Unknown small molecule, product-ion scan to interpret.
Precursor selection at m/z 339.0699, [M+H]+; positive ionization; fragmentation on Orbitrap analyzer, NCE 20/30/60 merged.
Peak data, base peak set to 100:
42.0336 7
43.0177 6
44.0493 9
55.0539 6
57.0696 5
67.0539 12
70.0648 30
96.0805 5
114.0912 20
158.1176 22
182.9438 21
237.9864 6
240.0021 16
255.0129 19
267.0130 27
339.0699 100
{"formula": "C15H19BrN2O2", "smiles": "O=C(NC1CN(C2CCOCC2)C1)c1cccc(Br)c1"}
